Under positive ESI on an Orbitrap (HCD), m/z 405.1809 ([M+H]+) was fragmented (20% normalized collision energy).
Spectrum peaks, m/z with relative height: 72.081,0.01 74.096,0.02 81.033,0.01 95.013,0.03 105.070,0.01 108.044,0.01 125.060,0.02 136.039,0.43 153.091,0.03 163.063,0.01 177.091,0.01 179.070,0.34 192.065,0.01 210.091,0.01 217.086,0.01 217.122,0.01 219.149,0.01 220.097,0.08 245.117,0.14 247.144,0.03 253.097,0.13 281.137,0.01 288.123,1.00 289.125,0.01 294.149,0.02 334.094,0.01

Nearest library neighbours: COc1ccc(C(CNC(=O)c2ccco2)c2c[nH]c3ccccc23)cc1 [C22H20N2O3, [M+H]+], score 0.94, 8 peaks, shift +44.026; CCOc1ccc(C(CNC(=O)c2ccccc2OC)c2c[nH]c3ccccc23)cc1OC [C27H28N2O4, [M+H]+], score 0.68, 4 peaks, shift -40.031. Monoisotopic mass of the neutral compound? 404.1736. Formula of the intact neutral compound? C24H24N2O4. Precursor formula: C24H25N2O4+. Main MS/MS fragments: 288.123 C16H18NO4+; 253.097 C15H13N2O2+; 220.097 C12H14NO3+; 136.039 C7H6NO2+; 95.013 C5H3O2+. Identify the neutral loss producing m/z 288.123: C8H7N. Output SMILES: c12ccccc1c(C(CNC(=O)c1ccco1)c1ccc(OCC)c(OC)c1)c[nH]2.
